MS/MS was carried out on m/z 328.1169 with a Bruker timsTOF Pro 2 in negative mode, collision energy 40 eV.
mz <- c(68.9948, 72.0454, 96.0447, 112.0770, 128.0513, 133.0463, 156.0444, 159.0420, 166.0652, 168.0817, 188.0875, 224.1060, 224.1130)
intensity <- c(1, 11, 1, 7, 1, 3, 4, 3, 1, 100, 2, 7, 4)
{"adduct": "[M-H]-", "candidate_formulas": "C16H18F3NO3 (+0.9 ppm), C9H15F4N7O2 (+5.6 ppm), C14H15F4N5 (-6.6 ppm); 50 CHNOPSFCl formulas within 10 ppm", "formula": "C16H18F3NO3", "fragments": "224.1060 C15H14NO-; 168.0817 C12H10N-; 159.0420 C8H6F3-; 112.0770 C6H10NO-; 72.0454 C3H6NO-", "smiles": "CC(C(=O)O)C(=O)NC1CCCC1c1ccccc1C(F)(F)F"}
